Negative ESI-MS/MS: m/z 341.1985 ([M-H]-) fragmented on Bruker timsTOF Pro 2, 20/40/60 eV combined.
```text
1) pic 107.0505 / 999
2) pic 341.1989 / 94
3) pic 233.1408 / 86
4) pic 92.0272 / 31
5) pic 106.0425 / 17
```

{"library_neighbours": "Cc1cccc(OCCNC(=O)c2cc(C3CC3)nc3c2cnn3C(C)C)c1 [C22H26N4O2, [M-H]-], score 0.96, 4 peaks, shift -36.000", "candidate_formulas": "C19H26N4O2 (+0.6 ppm), C18H31ClN2O2 (-4.8 ppm), C15H32ClFN2O3 (-8.1 ppm); 32 CHNOPSFCl formulas within 10 ppm", "formula": "C19H26N4O2", "precursor_ion": "C19H25N4O2-", "fragments": "233.1408 C12H17N4O-, 107.0505 C7H7O-", "name": "N-[2-(3-methylphenoxy)ethyl]-2-[3-(1H-pyrazol-5-yl)piperidin-1-yl]acetamide", "smiles": "N(CCOc1cccc(C)c1)C(=O)CN1CCCC(c2ccn[nH]2)C1"}
